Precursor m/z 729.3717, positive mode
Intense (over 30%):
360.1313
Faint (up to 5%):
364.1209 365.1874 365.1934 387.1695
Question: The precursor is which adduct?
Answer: [2M+H]+
Question: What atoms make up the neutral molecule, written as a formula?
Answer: C19H28N2O3S
Question: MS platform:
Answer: Bruker timsTOF Pro 2
Question: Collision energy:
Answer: 20 eV
Question: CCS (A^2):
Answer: 251.2
